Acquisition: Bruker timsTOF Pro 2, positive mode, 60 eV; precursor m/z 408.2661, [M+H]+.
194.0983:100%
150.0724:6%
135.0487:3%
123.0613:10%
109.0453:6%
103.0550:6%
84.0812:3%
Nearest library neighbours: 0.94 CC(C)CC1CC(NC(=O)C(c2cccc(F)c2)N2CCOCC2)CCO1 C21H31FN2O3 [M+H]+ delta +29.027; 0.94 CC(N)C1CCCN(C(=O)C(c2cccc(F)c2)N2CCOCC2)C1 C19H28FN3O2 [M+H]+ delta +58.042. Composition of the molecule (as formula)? C22H34FN3O3. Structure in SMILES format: COC1CCN(C(C)(C)CNC(=O)C(c2cccc(F)c2)N2CCOCC2)CC1. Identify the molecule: 2-(3-fluorophenyl)-N-[2-(4-methoxypiperidin-1-yl)-2-methylpropyl]-2-(morpholin-4-yl)acetamide.
